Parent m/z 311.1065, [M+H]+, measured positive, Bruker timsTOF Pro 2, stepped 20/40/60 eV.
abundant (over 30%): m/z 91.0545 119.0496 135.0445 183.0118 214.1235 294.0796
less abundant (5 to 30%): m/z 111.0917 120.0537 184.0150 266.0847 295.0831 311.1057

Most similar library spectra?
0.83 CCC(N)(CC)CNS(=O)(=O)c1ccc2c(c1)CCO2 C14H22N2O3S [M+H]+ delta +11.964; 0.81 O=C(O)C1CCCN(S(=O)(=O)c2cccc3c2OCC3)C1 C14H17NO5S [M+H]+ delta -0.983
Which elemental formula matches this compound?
C14H18N2O4S
What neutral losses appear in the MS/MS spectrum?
H3N (ammonia) to 294.0796; CH3NO (formamide (or NH3 + CO)) to 266.0847
Can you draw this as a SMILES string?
C1C(C)C(C(N)=O)CN1S(=O)(=O)c1ccc2c(c1)CCO2
